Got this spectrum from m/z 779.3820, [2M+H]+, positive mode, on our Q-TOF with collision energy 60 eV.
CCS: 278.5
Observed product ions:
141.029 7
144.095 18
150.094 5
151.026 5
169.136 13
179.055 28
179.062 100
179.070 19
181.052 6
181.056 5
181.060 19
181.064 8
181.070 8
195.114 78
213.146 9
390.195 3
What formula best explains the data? C21H28ClN3O2
Formula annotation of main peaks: 179.062 C11H12Cl+; 144.095 C11H12+
Structure, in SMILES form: CC1CC1C(NC(=O)N1CCCCC1C1CNC(=O)C1)c1ccc(Cl)cc1
